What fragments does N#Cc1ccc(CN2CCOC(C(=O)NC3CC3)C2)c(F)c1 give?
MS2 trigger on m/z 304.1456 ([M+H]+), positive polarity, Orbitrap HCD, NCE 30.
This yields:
M/Z          Int.         ion
58.065       9            C3H8N+
85.052       3            C4H7NO+
134.040      24           C8H5FN+
219.093      100          C12H12FN2O+
304.146      17           C16H19FN3O2+
